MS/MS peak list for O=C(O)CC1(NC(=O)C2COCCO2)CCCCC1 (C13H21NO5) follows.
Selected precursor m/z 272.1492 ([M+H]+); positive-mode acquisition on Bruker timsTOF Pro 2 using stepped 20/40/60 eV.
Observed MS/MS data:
79.0543:22 81.0702:54 87.0445:74 95.0859:29 123.0813:83 132.0666:100 212.1294:25 254.1393:53
